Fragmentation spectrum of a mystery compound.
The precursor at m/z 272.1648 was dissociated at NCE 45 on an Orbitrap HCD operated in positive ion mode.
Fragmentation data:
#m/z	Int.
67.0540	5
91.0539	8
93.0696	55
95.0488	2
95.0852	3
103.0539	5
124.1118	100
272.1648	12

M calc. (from [M+H]+): 272.1648 - 1.0073 = 271.1575 Da
Accurate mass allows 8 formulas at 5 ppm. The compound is C17H21NO2 (+1.1 ppm, 8 rings plus double bonds).
How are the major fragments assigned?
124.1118 C8H14N+, loss of C9H8O2
103.0539 C8H7+, loss of C9H15NO2
93.0696 C7H9+, loss of C10H13NO2
91.0539 C7H7+, loss of C10H15NO2
67.0540 C5H7+, loss of C12H15NO2
The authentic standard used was Atropamine (Apoatropin), C17H21NO2, SMILES N1(C)C2CCC1CC(OC(=O)C(=C)c1ccccc1)C2.
Where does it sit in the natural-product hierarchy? Alkaloids; Ornithine alkaloids
